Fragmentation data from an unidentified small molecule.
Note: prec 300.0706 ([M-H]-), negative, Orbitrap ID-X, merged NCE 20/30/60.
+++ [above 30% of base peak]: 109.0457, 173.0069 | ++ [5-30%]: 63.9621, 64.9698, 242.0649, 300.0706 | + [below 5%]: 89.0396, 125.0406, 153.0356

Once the [M-H]- adduct is accounted for, M = 300.0706 + 1.0073 = 301.0779 Da.
Candidates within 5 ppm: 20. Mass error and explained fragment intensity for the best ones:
C8H17ClFN5O2S +1.1 ppm, 97%
C7H17FN5O3PS +1.7 ppm, 100%
C13H16FNO4S -1.8 ppm, 100%
C11H10F3N5O2 -2.6 ppm, 91%
Result: C13H16FNO4S (-1.8 ppm, RDBE 6). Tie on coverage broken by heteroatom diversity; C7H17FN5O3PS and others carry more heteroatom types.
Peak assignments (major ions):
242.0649 C11H13FNO2S-, loss of C2H2O2
109.0457 C7H6F-, loss of C6H9NO4S
89.0396 C7H5-, loss of C6H10FNO4S
64.9698 HO2S-, loss of C13H14FNO2
63.9621 O2S-, loss of C13H15FNO2
Substructure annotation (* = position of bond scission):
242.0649 *N(CC1CC1)S(=O)(=O)c1cc(F)ccc1C
109.0457 *c1cc(F)ccc1C
89.0396 *c1ccc(C)c(*)c1
Structure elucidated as Cc1ccc(F)cc1S(=O)(=O)N(CC(=O)O)CC1CC1; its formula is C13H16FNO4S.
